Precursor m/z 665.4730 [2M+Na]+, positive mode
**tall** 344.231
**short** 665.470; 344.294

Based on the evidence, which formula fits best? C18H31N3O2. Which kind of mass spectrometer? Bruker timsTOF Pro 2. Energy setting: 20 eV. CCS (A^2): 269.0.
